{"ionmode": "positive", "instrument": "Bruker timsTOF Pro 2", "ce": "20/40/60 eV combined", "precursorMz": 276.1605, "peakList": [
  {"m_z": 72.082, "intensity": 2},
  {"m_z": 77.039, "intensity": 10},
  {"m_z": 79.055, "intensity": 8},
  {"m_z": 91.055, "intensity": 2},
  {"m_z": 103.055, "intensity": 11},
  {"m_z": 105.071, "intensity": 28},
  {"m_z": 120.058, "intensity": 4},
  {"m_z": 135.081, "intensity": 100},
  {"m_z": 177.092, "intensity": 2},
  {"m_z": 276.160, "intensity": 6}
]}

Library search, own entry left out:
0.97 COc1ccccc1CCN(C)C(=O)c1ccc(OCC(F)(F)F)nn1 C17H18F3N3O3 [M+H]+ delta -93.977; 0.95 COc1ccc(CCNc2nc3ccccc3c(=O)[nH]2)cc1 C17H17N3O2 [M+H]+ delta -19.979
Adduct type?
[M+H-NH3]+
Which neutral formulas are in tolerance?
C16H24N2O3 (+3.7 ppm), C11H25ClN6O (+6.6 ppm), C10H25N6O2P (+7.2 ppm); 14 CHNOPSFCl formulas within 10 ppm
Best-fit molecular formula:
C16H24N2O3
Single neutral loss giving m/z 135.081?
C7H11NO2
Functional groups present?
amide, methoxy, benzene ring
Candidate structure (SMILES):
COc1ccccc1C(C)CC(=O)N(CC(N)=O)C(C)C
